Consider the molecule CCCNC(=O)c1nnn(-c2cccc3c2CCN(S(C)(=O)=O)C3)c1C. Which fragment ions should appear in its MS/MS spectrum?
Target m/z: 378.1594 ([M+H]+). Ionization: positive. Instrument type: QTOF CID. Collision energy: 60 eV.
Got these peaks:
143.0736;65|144.0811;100|156.0791;68|157.0863;54|158.0947;57|183.0920;48 <C12H11N2+>|184.0823;58|185.1077;45
